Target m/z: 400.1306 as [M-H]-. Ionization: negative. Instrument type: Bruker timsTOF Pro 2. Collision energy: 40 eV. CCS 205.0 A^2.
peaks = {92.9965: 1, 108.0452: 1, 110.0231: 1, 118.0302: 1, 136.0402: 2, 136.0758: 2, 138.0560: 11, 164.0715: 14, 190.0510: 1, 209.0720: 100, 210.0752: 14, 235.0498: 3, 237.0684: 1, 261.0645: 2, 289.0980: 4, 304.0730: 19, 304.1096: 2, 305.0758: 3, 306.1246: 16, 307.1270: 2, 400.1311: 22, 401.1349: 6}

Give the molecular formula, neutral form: C23H19N3O4. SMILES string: O=C(Nc1ccc(-c2nc3ccccc3o2)cc1)C1CCCN1C(=O)c1ccco1.
